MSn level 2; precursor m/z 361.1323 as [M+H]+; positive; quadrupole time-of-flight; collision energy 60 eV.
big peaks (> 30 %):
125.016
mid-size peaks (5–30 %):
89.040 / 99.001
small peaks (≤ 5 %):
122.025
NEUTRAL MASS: 360.1241
CANDIDATE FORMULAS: C19H21ClN2O3 (+2.6 ppm), C14H19ClF2N6O (-7.4 ppm), C8H16F4N10S (+9.4 ppm); 100 CHNOPSFCl formulas within 10 ppm
FORMULA: C19H21ClN2O3
PRECURSOR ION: C19H22ClN2O3+
FRAGMENTS: 125.016 C7H6Cl+; 89.040 C7H5+
DIAGNOSTIC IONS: 125.016 = chlorobenzyl
NAME: 1-[(2-chlorophenyl)methyl]-N-methyl-6-oxo-N-[(oxolan-2-yl)methyl]-1,6-dihydropyridine-3-carboxamide
SMILES: O1CCCC1CN(C)C(=O)c1ccc(=O)n(Cc2ccccc2Cl)c1
